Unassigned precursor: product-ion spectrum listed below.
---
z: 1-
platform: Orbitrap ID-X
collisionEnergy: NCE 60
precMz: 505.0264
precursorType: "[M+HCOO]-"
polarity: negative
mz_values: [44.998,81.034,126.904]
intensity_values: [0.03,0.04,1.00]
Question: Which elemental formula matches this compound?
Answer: C20H17IN2O3
Question: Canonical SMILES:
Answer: c1cc(OC)ccc1N1C(=O)c2cc(I)ccc2NC1c1ccc(C)o1
